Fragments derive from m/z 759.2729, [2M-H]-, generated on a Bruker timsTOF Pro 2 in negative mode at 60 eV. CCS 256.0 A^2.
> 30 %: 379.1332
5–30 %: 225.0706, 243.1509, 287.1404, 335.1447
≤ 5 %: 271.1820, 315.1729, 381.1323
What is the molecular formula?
C18H24N2O5S
What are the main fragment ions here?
379.1332 C18H23N2O5S-, 287.1404 C16H19N2O3-, 243.1509 C15H19N2O-, 225.0706 C10H13N2O2S-
Moieties:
carboxylic acid; amide; aniline nitrogen; sulfonamide; benzene ring
Identify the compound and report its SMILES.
Cc1ccc(NC(=O)C2CCCC(C(=O)O)C2)cc1N1CCCS1(=O)=O
